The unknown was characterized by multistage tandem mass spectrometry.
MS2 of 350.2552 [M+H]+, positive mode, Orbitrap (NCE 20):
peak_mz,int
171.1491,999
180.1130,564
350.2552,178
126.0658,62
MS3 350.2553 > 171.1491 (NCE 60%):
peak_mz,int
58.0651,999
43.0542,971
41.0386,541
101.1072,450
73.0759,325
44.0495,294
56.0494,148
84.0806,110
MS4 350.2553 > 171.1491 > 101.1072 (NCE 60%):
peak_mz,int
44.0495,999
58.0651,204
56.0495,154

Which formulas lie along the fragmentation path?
C18H32N5O2+ -(C9H13N3O)-> C9H19N2O+ -(C4H6O)-> C5H13N2+
Question: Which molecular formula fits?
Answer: C18H31N5O2
Question: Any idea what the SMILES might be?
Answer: CCC(C)n1nc(NC(=O)N2CCCN(C(=O)C(C)C)CC2)cc1C
